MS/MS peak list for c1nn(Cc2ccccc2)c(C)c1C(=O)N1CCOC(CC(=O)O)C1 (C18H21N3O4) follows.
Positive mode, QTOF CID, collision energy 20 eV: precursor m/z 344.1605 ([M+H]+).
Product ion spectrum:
strong (>30%): 91.0549 [C7H7+] 199.0874 [C12H11N2O+] 344.1611 [C18H22N3O4+]
medium (5-30%): 173.1087 [C11H13N2+] 236.1288
weak (<5%): 88.0397 [C3H6NO2+] 109.0402 [C5H5N2O+] 128.0712 [C6H10NO2+]
